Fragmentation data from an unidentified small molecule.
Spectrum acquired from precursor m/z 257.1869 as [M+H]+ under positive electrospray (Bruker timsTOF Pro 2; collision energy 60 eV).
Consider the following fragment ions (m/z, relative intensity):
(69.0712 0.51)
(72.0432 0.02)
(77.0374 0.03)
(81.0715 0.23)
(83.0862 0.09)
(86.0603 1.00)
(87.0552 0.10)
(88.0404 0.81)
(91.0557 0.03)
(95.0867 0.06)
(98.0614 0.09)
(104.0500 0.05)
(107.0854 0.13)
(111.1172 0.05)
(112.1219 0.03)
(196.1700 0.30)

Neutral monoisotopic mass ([M+H]+): 257.1869 - 1.0073 = 256.1796 Da
Candidate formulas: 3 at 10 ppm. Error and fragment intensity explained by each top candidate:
C13H24N2O3 +3.6 ppm, 96%
C11H21FN6 -6.0 ppm, 72%
C13H24F4 -7.0 ppm, 0%
Result: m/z 88.0404 explained (C3H6NO2+, C13H24N2O3); not explained (C11H21FN6).
Fragment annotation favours C13H24N2O3, with a +3.6 ppm error and RDBE of 3.
How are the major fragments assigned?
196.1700 C12H22NO+, loss of CH3NO2
107.0854 C8H11+, loss of C5H14N2O3
88.0404 C3H6NO2+, loss of C10H19NO
87.0552 C3H7N2O+, loss of C10H18O2
86.0603 C4H8NO+, loss of C9H17NO2
81.0715 C6H9+, loss of C7H16N2O3
69.0712 C5H9+, loss of C8H16N2O3
Pieces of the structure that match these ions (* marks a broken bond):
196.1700 *CCNC(=O)CC1CCC(C)(C)CC1
88.0404 *CCOC(N)=O
86.0603 *CCNC(=O)C*
All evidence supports C13H24N2O3 with the connectivity CC1(C)CCC(CC(=O)NCCOC(N)=O)CC1.
